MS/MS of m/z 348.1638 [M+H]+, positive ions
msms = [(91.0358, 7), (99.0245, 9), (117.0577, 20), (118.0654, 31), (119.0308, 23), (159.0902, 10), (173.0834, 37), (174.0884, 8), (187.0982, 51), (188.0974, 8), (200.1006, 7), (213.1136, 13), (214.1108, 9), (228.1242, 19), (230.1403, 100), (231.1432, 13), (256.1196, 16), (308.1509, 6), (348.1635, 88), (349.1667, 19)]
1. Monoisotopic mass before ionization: 347.1558
2. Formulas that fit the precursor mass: C12H25N7OS2 (+0.9 ppm), C17H19F2N5O (+2.2 ppm), C10H27FN5O3PS (+2.6 ppm), C18H28Cl2FN (-5.1 ppm); 49 CHNOPSFCl formulas within 10 ppm
3. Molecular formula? C17H19F2N5O
4. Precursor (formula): C17H20F2N5O+
5. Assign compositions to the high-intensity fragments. 230.1403 C12H16N5+; 187.0982 C10H11N4+; 118.0654 C8H8N+
6. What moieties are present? amide; pyridine; piperazine; pyrazole
7. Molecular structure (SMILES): O=C(C1CC1C(F)F)N1CCN(c2cc(-c3cccnc3)n[nH]2)CC1
8. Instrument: Bruker timsTOF Pro 2
9. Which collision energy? 40 eV
10. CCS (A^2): 188.2
